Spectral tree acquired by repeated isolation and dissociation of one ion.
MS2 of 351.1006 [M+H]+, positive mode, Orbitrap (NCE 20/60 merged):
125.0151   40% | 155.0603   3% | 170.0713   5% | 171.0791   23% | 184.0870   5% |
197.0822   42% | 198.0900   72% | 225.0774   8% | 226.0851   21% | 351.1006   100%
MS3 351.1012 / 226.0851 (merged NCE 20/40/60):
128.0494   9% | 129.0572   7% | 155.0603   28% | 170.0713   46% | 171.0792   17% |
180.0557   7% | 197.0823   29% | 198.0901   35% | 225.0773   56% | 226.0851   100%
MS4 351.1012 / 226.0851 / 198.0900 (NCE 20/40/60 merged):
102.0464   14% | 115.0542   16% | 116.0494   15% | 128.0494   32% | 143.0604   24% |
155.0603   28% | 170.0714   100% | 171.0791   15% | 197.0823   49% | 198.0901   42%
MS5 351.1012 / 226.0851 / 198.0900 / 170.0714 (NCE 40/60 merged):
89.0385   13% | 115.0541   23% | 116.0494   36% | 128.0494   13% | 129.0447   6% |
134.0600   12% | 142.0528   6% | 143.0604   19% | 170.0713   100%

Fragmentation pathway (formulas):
C19H16ClN4O+, minus C7H6Cl gives C12H10N4O+, minus CO gives C11H10N4+, minus CH2N gives C10H8N3+
Question: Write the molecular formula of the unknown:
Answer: C19H15ClN4O
Question: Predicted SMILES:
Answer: Nc1n[nH]c2cc(-c3ccc(=O)n(Cc4cccc(Cl)c4)c3)ccc12
